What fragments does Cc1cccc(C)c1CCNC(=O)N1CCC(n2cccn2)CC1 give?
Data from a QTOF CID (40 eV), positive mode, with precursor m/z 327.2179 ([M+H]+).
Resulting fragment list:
S, 30-100% at m/z 69.0447 [C3H5N2+] 84.0808 [C5H10N+] 178.0982 [C9H12N3O+].
M, 5-30% at m/z 67.0541 [C5H7+] 81.0447 [C4H5N2+] 105.0702 [C8H9+] 110.0605 [C6H8NO+] 133.1017 [C10H13+] 135.0925 [C8H11N2+] 152.1190 [C8H14N3+].
W, 0-5% at m/z 65.0384 [C5H5+] 82.0649 [C5H8N+] 107.0604 [C6H7N2+] 131.0862 [C10H11+] 150.0663 [C7H8N3O+].
